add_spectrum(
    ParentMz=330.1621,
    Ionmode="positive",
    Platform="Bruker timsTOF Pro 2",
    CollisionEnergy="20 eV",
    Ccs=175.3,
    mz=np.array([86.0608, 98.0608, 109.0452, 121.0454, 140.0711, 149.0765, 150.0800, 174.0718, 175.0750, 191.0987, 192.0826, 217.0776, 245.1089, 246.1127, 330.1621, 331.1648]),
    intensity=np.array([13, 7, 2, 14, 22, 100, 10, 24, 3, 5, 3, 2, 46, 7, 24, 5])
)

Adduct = [M+H]+
Formula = C18H20FN3O2
Smiles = O=C1CCCN1CCc1nc(C2(c3ccc(F)cc3)CCC2)no1
Name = 1-(2-{3-[1-(4-fluorophenyl)cyclobutyl]-1,2,4-oxadiazol-5-yl}ethyl)pyrrolidin-2-one
